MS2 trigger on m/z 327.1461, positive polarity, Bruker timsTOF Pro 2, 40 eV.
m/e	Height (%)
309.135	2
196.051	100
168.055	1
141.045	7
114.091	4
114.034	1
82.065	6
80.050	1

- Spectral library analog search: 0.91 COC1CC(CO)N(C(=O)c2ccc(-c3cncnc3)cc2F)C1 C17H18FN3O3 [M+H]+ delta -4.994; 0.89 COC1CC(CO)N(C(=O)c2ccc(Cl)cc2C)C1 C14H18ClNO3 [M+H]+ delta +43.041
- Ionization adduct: [M+H]+
- So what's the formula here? C17H18N4O3
- MS2 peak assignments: 196.051 C11H6N3O+; 141.045 C9H5N2+; 82.065 C5H8N+
- What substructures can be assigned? amide; alcohol; methoxy; nitrile; benzene ring; pyrrolidine; pyrazole
- SMILES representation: c1cn(-c2cccc(C#N)c2)nc1C(=O)N1CC(OC)CC1CO
